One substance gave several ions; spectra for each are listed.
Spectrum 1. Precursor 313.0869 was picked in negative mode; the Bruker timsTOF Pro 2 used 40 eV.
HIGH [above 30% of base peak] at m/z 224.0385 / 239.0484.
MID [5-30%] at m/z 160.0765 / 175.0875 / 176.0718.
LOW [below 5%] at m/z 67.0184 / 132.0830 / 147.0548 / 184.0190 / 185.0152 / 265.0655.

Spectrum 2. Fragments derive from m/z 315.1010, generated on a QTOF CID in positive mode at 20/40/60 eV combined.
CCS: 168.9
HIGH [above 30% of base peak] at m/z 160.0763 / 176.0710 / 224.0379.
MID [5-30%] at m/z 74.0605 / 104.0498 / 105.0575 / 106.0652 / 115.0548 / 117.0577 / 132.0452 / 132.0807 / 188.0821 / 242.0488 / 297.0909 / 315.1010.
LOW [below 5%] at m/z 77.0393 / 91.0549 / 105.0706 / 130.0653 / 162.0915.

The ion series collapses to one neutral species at 314.0942 from 313.0869 as [M-H]-; 314.0937 from 315.1010 as [M+H]+.
formula: C13H18N2O5S
fragments: from the [M-H]- precursor, 239.0484 C10H11N2O3S-, 224.0385 C10H10NO3S-, 160.0765 C10H10NO-
smiles: O=C1CCCN1c1ccc(S(=O)(=O)NC(CO)CO)cc1
